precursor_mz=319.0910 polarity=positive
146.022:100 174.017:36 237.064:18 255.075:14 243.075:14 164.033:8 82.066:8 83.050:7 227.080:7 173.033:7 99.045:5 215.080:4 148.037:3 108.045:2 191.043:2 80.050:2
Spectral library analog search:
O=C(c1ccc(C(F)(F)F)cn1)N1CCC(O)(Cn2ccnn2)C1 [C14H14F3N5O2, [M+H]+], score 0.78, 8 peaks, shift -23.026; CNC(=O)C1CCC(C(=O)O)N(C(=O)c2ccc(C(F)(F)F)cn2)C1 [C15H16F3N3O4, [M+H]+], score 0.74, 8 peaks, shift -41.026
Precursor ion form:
[M+H]+
Candidate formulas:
C13H13F3N2O4 (+3.1 ppm), C14H20FO3PS (-5.5 ppm), C8H11F5N6O2 (-8.3 ppm); 75 CHNOPSFCl formulas within 10 ppm
State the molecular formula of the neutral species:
C13H13F3N2O4
For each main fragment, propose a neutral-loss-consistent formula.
255.075 C12H10F3N2O+, 243.075 C11H10F3N2O+, 237.064 C12H8F3N2+, 174.017 C7H3F3NO+, 146.022 C6H3F3N+
Functional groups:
carboxylic acid; amide; pyridine; trifluoromethyl
Please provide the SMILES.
O=C(NC1(C(=O)O)CCOCC1)c1ccc(C(F)(F)F)cn1
Instrument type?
Bruker timsTOF Pro 2
Which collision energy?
40 eV
CCS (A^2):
165.7
